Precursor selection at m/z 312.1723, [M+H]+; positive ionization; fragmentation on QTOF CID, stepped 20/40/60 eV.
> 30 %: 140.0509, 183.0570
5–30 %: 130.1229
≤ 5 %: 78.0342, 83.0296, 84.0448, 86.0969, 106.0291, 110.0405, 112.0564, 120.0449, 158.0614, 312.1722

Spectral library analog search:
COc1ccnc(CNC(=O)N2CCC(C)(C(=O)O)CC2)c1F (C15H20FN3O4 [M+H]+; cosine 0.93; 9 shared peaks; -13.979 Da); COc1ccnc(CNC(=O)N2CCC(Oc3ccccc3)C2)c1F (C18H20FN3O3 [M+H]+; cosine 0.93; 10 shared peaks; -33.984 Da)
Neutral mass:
311.1645
Formula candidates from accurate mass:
C15H22FN3O3 (+1.6 ppm), C13H27FNO4P (-3.7 ppm), C9H23FN7O2P (+4.9 ppm); 25 CHNOPSFCl formulas within 10 ppm
Which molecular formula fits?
C15H22FN3O3
Functional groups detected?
methoxy; urea; pyridine; aryl fluoride
Structure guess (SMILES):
CCC1CN(C(=O)NCc2nccc(OC)c2F)CCCO1
